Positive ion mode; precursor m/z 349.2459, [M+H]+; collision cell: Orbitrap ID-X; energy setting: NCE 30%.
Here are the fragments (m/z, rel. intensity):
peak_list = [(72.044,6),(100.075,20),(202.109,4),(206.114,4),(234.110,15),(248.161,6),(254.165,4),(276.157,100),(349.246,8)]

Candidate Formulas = C16H28N8O (0.0 ppm), C20H35ClF2 (-2.6 ppm), C13H29FN8O2 (-3.2 ppm); 9 CHNOPSFCl formulas within 5 ppm
Formula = C16H28N8O
Smiles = CCN(CC)C(=O)CN(C#N)c1nc(NC(C)C)nc(NC(C)C)n1
